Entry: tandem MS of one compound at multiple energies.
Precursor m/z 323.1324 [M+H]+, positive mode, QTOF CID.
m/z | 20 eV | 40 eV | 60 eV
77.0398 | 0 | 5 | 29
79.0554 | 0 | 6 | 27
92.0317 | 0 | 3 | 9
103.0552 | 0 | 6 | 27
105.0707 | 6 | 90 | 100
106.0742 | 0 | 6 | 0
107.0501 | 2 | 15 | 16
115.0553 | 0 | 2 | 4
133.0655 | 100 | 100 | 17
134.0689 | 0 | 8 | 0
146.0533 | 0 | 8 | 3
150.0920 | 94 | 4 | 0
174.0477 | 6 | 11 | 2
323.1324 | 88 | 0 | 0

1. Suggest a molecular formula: C15H16F2N4O2
2. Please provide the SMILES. c12ccccc1OCC(NC(=O)Nc1cnn(CC(F)F)c1)C2
3. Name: 3-[1-(2,2-difluoroethyl)-1H-pyrazol-4-yl]-1-(3,4-dihydro-2H-1-benzopyran-3-yl)urea
